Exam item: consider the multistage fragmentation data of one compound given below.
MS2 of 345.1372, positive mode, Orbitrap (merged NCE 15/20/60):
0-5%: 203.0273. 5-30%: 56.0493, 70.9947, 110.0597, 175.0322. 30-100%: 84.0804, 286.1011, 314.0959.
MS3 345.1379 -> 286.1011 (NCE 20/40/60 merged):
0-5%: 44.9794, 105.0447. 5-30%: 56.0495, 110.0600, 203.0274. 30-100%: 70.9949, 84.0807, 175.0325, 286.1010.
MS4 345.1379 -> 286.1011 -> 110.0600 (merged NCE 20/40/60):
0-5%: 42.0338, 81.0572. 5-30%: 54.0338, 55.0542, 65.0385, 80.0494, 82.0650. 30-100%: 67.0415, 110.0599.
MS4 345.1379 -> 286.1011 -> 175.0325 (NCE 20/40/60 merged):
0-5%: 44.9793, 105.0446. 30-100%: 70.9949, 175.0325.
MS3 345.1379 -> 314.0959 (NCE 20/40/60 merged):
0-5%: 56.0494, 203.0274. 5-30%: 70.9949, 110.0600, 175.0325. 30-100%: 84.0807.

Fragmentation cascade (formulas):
C17H21N4O2S+ -(C2H5NO)-> C15H16N3OS+ -(C9H8N2S)-> C6H8NO+
C17H21N4O2S+ -(C2H5NO)-> C15H16N3OS+ -(C6H9NO)-> C9H7N2S+
C17H21N4O2S+ -(CH5N)-> C16H16N3O2S+
{"adduct": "[M+H]+", "formula": "C17H20N4O2S", "smiles": "C1(C(=O)NC)CCCCN1C(=O)Cc1csc(-c2cccnc2)n1"}
